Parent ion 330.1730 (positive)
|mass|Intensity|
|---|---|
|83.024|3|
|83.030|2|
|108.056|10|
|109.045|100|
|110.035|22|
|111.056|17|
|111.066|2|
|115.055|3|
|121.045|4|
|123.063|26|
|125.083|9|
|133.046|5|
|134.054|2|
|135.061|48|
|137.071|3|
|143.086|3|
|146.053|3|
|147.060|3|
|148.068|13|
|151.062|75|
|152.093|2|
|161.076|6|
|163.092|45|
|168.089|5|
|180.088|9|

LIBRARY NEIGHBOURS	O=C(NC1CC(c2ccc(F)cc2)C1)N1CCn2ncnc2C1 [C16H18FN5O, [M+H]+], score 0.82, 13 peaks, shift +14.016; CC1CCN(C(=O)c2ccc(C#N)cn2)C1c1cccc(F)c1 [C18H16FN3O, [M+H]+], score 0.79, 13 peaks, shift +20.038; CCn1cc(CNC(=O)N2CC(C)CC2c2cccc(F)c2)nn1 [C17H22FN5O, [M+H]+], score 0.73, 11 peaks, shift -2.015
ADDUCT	[M+H]+
FORMULA	C17H20FN5O
RDBE	10
NAME	N-({1-[(4-fluorophenyl)methyl]cyclopropyl}methyl)-5H,6H,7H,8H-[1,2,4]triazolo[1,5-a]pyrazine-7-carboxamide
SMILES	O=C(NCC1(Cc2ccc(F)cc2)CC1)N1CCn2ncnc2C1
INSTRUMENT	Bruker timsTOF Pro 2
COLLISION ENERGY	40 eV
CCS	171.2
